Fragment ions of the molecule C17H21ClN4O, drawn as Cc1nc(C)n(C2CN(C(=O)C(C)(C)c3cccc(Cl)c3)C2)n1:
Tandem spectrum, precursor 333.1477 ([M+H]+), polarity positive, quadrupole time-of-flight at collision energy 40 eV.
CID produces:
153.0470 (100), 125.0157 (32), 98.0720 (17)
